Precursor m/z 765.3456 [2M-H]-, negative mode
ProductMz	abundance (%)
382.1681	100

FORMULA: C20H22FN5O2
FRAGMENTS: 382.1681 C20H21FN5O2-
INSTRUMENT: Bruker timsTOF Pro 2
COLLISION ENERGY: 20 eV
CCS: 259.3
